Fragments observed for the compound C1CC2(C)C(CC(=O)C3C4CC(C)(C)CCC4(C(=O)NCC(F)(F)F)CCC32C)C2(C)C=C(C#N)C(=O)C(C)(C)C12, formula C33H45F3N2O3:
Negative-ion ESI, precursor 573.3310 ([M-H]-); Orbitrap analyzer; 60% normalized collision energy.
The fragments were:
over 30% | 146.0610	432.2897	446.3052	543.2828	573.3297
5 to 30% | 110.0612	161.0838	172.0765	174.0921	175.0238	188.1083	228.1386	241.1591	245.1904	368.1831	416.2584	418.2742
